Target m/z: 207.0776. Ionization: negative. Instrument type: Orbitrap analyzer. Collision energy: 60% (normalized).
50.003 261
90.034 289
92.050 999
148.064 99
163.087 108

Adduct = [M-H]-
Neutral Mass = 208.0848
Candidate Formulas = C10H12N2O3 (+0.4 ppm), C8H14F2N2S (+1.4 ppm), C5H13ClN6O (+4.5 ppm)
Formula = C10H12N2O3
Neutral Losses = CO2 (carbon dioxide) to 163.087
Smiles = n1c(C(=O)N(C)C)ccc(C(=O)O)c1C
